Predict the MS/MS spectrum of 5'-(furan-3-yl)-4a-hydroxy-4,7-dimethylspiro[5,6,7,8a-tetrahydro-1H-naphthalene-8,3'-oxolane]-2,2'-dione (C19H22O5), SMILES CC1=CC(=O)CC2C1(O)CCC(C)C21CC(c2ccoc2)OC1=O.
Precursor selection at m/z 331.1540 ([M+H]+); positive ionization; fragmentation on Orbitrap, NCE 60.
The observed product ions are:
m/z (Th) = 43.0178 55.0178 79.0541 81.0334 91.0541 95.0490 105.0697 115.0542 117.0698 121.0647 131.0855 133.0647 143.0855 145.1012 155.0854 156.0934 158.0726 171.1169 184.0884 199.1118
relative abundance = 14.2 9.0 13.2 20.4 20.3 12.2 33.5 10.1 9.7 100.0 10.1 13.3 10.8 10.2 11.2 9.4 12.3 12.3 78.5 50.6
annotation = [C2H3O+] [C3H3O+] [C6H7+] [C5H5O+] [C7H7+] [C6H7O+] [C8H9+] [C9H7+] [C9H9+] [C8H9O+] [C10H11+] [C9H9O+] [C11H11+] [C11H13+] [C12H11+] [C12H12+] [C11H10O+] [C13H15+] [C13H12O+] [C14H15O+]
